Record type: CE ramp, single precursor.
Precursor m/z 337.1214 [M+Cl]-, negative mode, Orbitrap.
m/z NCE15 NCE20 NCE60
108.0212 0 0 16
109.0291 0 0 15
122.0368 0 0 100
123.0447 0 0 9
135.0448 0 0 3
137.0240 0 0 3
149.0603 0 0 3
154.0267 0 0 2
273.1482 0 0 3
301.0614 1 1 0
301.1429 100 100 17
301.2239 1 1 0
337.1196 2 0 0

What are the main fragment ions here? 122.0368 C7H6O2-, 109.0291 C6H5O2-, 108.0212 C6H4O2-. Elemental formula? C18H22O4. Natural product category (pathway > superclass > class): Shikimates and Phenylpropanoids; Lignans; Dibenzylbutane lignans. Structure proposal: CC(Cc1ccc(O)c(O)c1)C(C)Cc1ccc(O)c(O)c1. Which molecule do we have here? Masoprocol.
